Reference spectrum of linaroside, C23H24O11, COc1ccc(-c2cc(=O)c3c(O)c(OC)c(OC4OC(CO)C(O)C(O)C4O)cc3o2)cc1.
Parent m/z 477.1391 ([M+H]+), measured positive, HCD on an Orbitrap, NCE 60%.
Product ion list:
m/z = 168.005 300.063 315.087
norm. int. = 4 100 20
annotation = - [C16H12O6+] [C17H15O6+]
